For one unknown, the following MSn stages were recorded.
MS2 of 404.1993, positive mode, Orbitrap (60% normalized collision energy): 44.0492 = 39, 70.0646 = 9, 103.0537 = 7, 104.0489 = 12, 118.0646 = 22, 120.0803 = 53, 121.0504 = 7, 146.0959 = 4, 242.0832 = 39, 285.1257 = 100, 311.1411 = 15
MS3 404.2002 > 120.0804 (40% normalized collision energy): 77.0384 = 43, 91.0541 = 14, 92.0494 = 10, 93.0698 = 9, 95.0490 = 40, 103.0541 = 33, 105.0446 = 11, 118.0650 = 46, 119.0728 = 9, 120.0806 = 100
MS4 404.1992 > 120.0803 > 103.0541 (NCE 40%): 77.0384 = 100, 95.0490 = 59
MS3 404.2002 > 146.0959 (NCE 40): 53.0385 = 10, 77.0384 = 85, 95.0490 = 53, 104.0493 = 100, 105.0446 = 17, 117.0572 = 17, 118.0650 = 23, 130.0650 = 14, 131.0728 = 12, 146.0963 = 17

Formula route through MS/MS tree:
C22H23FN7+ -(C14H13FN6)-> C8H10N+ -(H3N)-> C8H7+
C22H23FN7+ -(C12H11FN6)-> C10H12N+
Anyone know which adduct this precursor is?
[M+H]+
Which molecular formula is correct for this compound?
C22H22FN7
Suggested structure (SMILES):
Cn1ncc2c(N3CCN(c4ccccc4)CC3)nc(Nc3cccc(F)c3)nc21
